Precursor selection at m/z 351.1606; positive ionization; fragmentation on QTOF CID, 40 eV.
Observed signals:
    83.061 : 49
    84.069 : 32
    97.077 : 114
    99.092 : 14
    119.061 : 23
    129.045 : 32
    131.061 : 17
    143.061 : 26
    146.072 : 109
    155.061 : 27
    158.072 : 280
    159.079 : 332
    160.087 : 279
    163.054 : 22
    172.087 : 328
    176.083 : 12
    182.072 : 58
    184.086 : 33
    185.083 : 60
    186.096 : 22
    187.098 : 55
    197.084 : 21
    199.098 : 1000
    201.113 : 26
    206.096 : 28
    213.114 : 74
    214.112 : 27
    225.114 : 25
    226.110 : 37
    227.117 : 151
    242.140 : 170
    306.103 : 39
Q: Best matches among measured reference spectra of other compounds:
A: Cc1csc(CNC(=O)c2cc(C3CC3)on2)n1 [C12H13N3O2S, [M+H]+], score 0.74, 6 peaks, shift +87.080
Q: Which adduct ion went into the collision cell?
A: [M+H]+
Q: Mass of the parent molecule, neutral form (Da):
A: 350.1525
Q: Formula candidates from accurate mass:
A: C17H25F3O2S (+1.7 ppm), C15H22N6O2S (+2.4 ppm), C19H26O4S (-5.3 ppm), C10H20F2N10S (-8.0 ppm); 67 CHNOPSFCl formulas within 10 ppm
Q: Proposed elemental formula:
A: C15H22N6O2S
Q: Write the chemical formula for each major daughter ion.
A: 242.140 C13H16N5+; 213.114 C12H13N4+; 199.098 C11H11N4+; 172.087 C10H10N3+; 160.087 C9H10N3+; 158.072 C9H8N3+; 146.072 C8H8N3+; 97.077 C5H9N2+
Q: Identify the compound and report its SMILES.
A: CN(C)S(=O)(=O)N1CCN(Cc2nc(N)c3ccccc3n2)CC1
Q: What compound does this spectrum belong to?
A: 4-[(4-aminoquinazolin-2-yl)methyl]-N,N-dimethylpiperazine-1-sulfonamide
